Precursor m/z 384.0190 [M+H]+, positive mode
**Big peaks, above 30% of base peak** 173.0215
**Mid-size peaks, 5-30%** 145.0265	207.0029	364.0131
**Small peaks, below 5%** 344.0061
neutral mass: 383.0107
formula: C16H9ClF3N3OS
precursor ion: C16H10ClF3N3OS+
smiles: O=C(Nc1nc(-c2ccccc2Cl)ns1)c1ccccc1C(F)(F)F
name: N-[3-(2-chlorophenyl)-1,2,4-thiadiazol-5-yl]-2-(trifluoromethyl)benzamide
instrument: Bruker timsTOF Pro 2
collision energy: 40 eV
ccs: 176.2
